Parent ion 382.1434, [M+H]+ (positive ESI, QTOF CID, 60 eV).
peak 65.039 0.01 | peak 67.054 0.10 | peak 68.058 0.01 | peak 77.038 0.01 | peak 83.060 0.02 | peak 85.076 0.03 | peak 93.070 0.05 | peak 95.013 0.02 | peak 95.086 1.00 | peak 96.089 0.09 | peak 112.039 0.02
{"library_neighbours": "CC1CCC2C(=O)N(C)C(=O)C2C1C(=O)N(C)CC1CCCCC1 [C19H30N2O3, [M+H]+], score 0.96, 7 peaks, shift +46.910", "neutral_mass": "381.1358", "candidate_formulas": "C17H23N3O5S (+0.7 ppm), C20H20ClN5O (+1.3 ppm), C10H26ClF2N7S2 (+3.6 ppm), C17H23F4NO2S (-6.4 ppm); 111 CHNOPSFCl formulas within 10 ppm", "formula": "C17H23N3O5S", "precursor_ion": "C17H24N3O5S+", "fragments": "95.086 C7H11+, 93.070 C7H9+, 85.076 C4H9N2+, 67.054 C5H7+", "smiles": "C(N)(=O)c1ccc(S(=O)(=O)N2CCN(C(=O)C3CC4CCC3C4)CC2)o1"}
